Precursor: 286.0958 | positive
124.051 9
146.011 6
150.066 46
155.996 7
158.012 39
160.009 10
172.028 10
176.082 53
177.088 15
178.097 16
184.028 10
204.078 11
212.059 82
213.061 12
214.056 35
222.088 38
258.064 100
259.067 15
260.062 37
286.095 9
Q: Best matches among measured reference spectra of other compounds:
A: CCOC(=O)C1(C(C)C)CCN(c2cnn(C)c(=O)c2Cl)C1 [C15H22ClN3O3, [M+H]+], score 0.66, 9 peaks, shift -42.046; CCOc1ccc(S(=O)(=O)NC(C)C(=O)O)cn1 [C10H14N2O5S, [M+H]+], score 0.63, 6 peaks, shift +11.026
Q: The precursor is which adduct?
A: [M+H]+
Q: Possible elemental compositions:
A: C12H16ClN3O3 (+1.8 ppm), C11H21Cl2NO3 (-4.6 ppm), C9H16FNO8 (+8.9 ppm); 30 CHNOPSFCl formulas within 10 ppm
Q: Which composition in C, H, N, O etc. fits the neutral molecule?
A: C12H16ClN3O3
Q: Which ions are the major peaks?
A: 258.064 C10H13ClN3O3+; 222.088 C10H12N3O3+; 212.059 C9H11ClN3O+; 204.078 C10H10N3O2+; 178.097 C9H12N3O+; 176.082 C9H10N3O+; 158.012 C5H5ClN3O+; 150.066 C7H8N3O+
Q: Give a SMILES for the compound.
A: CCOC(=O)C1CCCN(c2cn[nH]c(=O)c2Cl)C1
Q: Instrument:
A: Bruker timsTOF Pro 2
Q: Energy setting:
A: 40 eV
Q: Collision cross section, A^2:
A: 159.6
